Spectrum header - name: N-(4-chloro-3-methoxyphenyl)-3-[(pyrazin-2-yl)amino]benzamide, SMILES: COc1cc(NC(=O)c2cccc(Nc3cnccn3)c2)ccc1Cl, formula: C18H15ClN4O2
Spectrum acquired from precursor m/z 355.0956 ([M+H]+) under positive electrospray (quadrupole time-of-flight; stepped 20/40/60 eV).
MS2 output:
strong (over 30%): [170.072, 198.067 [C11H8N3O+], 355.096 [C18H16ClN4O2+]]
medium (5 to 30%): [116.050, 143.061, 169.064]
weak (up to 5%): [92.050 [C6H6N+], 102.035 [C7H4N+], 156.022 [C7H7ClNO+], 172.088]
Collision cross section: 173.8
